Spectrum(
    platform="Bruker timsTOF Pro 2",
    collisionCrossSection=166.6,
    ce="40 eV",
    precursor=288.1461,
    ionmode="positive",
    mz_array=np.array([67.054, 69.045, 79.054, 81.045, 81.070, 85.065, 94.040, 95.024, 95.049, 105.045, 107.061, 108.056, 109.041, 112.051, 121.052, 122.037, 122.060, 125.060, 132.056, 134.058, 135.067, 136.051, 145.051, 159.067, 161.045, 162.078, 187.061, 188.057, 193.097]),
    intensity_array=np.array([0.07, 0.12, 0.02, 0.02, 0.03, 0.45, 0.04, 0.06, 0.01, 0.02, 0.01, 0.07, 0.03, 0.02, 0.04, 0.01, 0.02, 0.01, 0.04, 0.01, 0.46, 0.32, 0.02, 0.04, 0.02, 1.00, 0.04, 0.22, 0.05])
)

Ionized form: [M+H]+. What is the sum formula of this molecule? C14H17N5O2. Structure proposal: O=C(CC1CCCCO1)Nc1cncnc1-n1cccn1.
